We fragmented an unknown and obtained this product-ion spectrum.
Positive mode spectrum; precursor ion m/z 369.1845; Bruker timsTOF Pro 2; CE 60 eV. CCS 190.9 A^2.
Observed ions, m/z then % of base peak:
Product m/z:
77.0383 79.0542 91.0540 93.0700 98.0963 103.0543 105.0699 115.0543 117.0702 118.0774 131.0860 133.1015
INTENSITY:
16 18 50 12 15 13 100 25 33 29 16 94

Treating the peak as [M+H]+ leaves a neutral of 369.1845 - 1.0073 = 368.1772 Da.
64 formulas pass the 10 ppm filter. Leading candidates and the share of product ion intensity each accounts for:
C16H22F2N6O2 0.0 ppm, 100%
C18H28N2O4S +0.7 ppm, 100%
C21H25ClN4 +1.2 ppm, 100%
C19H24N6S -3.0 ppm, 100%
C20H30Cl2N2 -3.8 ppm, 100%
The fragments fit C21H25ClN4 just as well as C18H28N2O4S, but the true formula is C18H28N2O4S (+0.7 ppm, RDBE 6).
Product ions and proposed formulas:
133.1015 C10H13+, loss of C8H16N2O4S
131.0860 C10H11+, loss of C8H18N2O4S
118.0774 C9H10+, loss of C9H19N2O4S
117.0702 C9H9+, loss of C9H20N2O4S
115.0543 C9H7+, loss of C9H22N2O4S
79.0542 C6H7+, loss of C12H22N2O4S
77.0383 C6H5+, loss of C12H24N2O4S; phenyl
The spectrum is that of N-[2-(2,6-dimethylmorpholin-4-yl)-2-oxoethyl]-2,3,5,6-tetramethylbenzene-1-sulfonamide, C18H28N2O4S, SMILES Cc1cc(C)c(C)c(S(=O)(=O)NCC(=O)N2CC(C)OC(C)C2)c1C.
